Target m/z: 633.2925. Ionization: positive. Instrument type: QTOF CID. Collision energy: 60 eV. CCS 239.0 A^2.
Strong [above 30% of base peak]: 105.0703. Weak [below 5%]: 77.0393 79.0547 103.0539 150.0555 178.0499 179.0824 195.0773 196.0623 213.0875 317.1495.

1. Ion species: [2M+H]+
2. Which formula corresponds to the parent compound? C17H20N2O4
3. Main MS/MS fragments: 105.0703 C8H9+
4. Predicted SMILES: Cc1ccc(CN2CC(C(=O)NC3(C(=O)O)CC3)CC2=O)cc1
